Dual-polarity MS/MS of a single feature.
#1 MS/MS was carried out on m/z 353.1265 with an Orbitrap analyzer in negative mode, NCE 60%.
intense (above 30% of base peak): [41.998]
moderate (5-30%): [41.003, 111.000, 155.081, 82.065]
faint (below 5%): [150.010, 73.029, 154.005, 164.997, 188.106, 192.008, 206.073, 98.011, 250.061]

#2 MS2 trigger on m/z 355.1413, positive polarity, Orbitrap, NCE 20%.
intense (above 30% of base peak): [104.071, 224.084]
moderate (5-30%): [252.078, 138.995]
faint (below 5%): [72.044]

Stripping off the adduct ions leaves 354.1338 from 353.1265 as [M-H]-; 354.1340 from 355.1413 as [M+H]+.
FORMULA	C17H23ClN2O4
FRAGMENTS	from the [M+H]+ precursor, 252.078 C13H15ClNO2+; 224.084 C12H15ClNO+; 138.995 C7H4ClO+; 104.071 C4H10NO2+
SMILES	COC(=O)CCNC(=O)C(CC(C)C)NC(=O)c1ccc(Cl)cc1
